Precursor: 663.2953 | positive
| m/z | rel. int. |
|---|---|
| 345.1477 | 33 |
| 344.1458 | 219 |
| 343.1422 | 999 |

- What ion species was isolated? [2M+Na]+
- What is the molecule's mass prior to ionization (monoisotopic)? 320.1525
- Write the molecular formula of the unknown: C20H20N2O2
- Product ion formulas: 343.1422 C20H20N2NaO2+
- Instrument: Bruker timsTOF Pro 2
- CE: 20 eV
- CCS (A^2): 264.1
